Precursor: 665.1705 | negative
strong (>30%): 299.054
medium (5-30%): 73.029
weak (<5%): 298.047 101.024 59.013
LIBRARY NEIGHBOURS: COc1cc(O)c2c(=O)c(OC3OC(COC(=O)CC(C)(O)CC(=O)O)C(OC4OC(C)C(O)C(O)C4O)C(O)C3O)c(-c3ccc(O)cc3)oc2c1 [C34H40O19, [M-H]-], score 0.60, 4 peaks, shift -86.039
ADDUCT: [M-H]-
FORMULA: C30H34O17
GROUPS: ester; phenol; alcohol; methoxy; glycoside; benzene ring
NAME: 7-[2-O-(6-O-Acetyl-beta-D-allopyranosyl)-beta-D-glucopyranosyloxy]-5,8-dihydroxy-4'-methoxyflavone
SMILES: COc1ccc(-c2cc(=O)c3c(O)cc(OC4OC(CO)C(O)C(O)C4OC4OC(COC(C)=O)C(O)C(O)C4O)c(O)c3o2)cc1
INSTRUMENT: Orbitrap ID-X
COLLISION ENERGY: NCE 30%
